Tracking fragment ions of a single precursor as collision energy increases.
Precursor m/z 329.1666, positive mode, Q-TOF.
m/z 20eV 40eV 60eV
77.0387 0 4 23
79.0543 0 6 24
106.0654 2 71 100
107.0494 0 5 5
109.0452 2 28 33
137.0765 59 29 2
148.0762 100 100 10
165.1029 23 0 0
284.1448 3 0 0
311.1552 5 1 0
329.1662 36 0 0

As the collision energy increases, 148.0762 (C9H10NO+) gives way to 106.0654 (C7H8N+) as the dominant ion.
1. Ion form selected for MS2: [M+H]+
2. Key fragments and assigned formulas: 148.0762 C9H10NO+, 137.0765 C9H10F+, 109.0452 C7H6F+, 106.0654 C7H8N+, 79.0543 C6H7+, 77.0387 C6H5+
3. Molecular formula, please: C19H21FN2O2
4. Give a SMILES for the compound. CC(=O)Nc1cccc(CNC(=O)C(C)(C)c2ccccc2F)c1
